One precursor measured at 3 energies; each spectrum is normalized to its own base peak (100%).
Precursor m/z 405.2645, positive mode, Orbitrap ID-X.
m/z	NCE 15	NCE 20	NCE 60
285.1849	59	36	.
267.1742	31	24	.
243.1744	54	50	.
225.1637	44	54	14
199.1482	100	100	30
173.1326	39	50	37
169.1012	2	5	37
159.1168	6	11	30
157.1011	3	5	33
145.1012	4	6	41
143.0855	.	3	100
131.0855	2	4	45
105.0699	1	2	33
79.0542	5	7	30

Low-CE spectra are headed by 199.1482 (C15H19+); high-CE spectra are headed by 143.0855 (C11H11+).
What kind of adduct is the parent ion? [M+H]+. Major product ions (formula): 285.1849 C19H25O2+, 267.1742 C19H23O+, 243.1744 C17H23O+, 225.1637 C17H21+, 199.1482 C15H19+, 173.1326 C13H17+, 169.1012 C13H13+, 159.1168 C12H15+. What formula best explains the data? C24H36O5. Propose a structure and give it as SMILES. O=C1CC(O)CC(CCC2C(C)C=CC3=CC(C)CC(OC(=O)C(C)CC)C32)O1. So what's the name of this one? lovastatin.
